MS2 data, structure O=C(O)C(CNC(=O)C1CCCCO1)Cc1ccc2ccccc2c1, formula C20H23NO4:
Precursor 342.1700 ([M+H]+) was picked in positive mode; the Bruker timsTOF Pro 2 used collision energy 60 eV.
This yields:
m/z          I(rel)       ion
152.063      1.00         C12H8+
165.071      0.74         C13H9+
167.087      0.68         C13H11+
141.071      0.44         C11H9+
166.078      0.34         C13H10+
85.066       0.13         C5H9O+
195.082      0.11         C14H11O+
151.055      0.08         C12H7+
